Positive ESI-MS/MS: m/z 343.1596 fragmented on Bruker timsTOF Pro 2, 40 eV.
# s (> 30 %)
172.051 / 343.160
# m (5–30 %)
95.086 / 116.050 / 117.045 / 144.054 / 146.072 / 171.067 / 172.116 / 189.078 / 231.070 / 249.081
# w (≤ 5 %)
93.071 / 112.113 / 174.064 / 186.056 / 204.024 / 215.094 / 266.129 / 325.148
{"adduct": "[M+H]+", "formula": "C18H22N4OS", "smiles": "Nc1c(C(=O)N2CCSC3(CCCCC3)C2)nnc2ccccc12"}
